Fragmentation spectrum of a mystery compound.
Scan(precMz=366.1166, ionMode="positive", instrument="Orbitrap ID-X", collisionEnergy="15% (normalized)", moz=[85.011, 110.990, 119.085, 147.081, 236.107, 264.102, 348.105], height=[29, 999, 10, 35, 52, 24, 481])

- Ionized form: [M+H]+
- What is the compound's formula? C21H19NO3S
- SMILES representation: O=C(Nc1cccc(OCC(=O)c2ccc(C)c(C)c2)c1)c1cccs1
- Which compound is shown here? N-[3-[2-(3,4-dimethylphenyl)-2-oxoethoxy]phenyl]thiophene-2-carboxamide
